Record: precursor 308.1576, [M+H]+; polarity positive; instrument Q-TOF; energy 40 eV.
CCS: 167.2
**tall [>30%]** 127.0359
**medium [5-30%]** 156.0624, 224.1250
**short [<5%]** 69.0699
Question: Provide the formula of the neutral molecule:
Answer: C16H19F2N3O
Question: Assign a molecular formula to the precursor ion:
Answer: C16H20F2N3O+
Question: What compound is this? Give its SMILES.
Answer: Cc1nnc(CN(Cc2cc(F)ccc2F)C2CCCC2)o1
